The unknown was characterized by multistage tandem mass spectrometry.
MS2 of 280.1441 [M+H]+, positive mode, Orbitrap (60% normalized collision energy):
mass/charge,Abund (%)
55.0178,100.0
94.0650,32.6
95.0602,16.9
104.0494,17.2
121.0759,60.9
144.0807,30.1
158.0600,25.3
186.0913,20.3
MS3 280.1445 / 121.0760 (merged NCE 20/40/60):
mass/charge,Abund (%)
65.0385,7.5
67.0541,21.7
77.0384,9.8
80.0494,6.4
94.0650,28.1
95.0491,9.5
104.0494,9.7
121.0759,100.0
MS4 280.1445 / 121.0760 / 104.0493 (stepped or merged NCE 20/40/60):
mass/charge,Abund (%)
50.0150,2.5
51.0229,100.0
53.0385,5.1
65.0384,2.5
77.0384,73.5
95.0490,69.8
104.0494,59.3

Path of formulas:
C17H18N3O+, minus C10H9NO gives C7H9N2+, minus H3N gives C7H6N+
Q: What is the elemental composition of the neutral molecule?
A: C17H17N3O
Q: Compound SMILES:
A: Cn1cc(C(=O)C2CCc3nc[nH]c3C2)c2ccccc21
Q: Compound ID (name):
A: Ramosetron
